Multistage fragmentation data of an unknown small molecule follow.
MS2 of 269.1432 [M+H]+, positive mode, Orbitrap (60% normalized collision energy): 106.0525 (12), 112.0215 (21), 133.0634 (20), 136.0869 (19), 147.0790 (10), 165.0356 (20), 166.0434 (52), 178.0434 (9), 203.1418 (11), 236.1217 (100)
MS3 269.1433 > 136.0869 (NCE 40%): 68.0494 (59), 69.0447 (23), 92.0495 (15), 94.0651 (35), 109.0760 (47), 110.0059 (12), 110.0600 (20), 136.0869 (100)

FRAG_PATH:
C12H21N4OS+ -(C5H11NOS)-> C7H10N3+
- Suggest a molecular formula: C12H20N4OS
- Which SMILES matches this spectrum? CC(C)CCNc1ncnc2c1S(=N)(=O)CCC2
